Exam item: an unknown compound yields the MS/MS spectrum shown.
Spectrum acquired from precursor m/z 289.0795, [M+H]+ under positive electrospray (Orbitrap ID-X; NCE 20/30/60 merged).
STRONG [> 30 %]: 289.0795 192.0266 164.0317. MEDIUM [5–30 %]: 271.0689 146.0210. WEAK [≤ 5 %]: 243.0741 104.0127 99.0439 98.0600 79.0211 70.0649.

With [M+H]+ as the ion type, we get M = 289.0795 - 1.0073 = 288.0722.
Taking C12H11F3N2O3 from the 26 candidates at 5 ppm (+0.2 ppm error, RDBE 7).
The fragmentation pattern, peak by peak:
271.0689 C12H10F3N2O2+, loss of water (H2O)
146.0210 C6H3F3N+, loss of C6H9NO3
Substructures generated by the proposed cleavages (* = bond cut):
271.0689 *C(=O)C1CCN(C(=O)c2ccc(C(F)(F)F)cn2)C1
146.0210 *c1ccc(C(F)(F)F)cn1
Identified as O=C(O)C1CCN(C(=O)c2ccc(C(F)(F)F)cn2)C1 (molecular formula C12H11F3N2O3).
